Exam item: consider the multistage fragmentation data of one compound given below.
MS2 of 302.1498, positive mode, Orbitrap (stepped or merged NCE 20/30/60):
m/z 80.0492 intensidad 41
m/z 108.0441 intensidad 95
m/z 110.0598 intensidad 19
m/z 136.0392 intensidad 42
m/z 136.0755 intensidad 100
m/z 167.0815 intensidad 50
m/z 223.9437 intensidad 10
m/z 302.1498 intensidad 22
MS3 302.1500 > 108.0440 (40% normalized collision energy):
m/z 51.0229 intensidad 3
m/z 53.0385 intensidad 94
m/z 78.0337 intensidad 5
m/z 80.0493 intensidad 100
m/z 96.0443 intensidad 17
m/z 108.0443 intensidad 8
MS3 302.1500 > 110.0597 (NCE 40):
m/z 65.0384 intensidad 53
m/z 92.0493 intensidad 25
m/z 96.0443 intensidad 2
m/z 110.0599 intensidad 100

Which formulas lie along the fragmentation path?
C16H20N3O3+ -(C10H14N2O2)-> C6H6NO+
C16H20N3O3+ -(C10H12N2O2)-> C6H8NO+
State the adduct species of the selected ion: [M+H]+
Write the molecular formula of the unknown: C16H19N3O3
Proposed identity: N-[(2-ETHOXYPYRIDIN-3-YL)METHYL]-6-METHOXY-N-METHYLPYRIDINE-3-CARBOXAMIDE
Candidate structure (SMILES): c1(CN(C)C(=O)c2ccc(OC)nc2)cccnc1OCC
